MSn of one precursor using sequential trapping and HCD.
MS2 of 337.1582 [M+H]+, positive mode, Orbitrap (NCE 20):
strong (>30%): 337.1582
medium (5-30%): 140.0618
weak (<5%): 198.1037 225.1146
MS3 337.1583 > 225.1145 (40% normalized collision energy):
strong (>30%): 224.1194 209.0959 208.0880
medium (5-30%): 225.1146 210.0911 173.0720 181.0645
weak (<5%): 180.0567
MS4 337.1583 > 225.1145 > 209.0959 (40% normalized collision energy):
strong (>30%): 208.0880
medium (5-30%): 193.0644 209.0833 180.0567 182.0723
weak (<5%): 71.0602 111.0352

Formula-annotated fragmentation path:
C15H19F2N6O+ -(C5H5FN2)-> C10H14FN4O+ -(H2N)-> C10H12FN3O+
- what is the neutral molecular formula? C15H18F2N6O
- Molecular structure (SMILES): CC(C)c1nc(N2CCN(c3ncncc3F)CC2)[nH]c(=O)c1F
